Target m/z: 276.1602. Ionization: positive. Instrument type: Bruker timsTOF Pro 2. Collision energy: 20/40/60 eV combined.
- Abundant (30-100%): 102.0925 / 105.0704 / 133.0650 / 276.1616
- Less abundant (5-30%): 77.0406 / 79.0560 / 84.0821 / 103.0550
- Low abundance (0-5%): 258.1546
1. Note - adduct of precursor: [M+H]+
2. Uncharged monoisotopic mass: 275.1521
3. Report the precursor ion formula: C16H22NO3+
4. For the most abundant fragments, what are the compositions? 133.0650 C9H9O+; 105.0704 C8H9+; 103.0550 C8H7+; 102.0925 C5H12NO+; 84.0821 C5H10N+; 79.0560 C6H7+; 77.0406 C6H5+
5. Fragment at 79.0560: C6H7+
6. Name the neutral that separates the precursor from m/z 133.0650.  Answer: C7H13NO2
7. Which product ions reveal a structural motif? 77.0406 = phenyl
8. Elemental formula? C16H21NO3
9. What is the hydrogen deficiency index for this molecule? 7
10. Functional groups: amide; alcohol; benzene ring; pyrrolidine
11. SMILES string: O=C(CC1CCOc2ccccc21)N1CCCC1CO
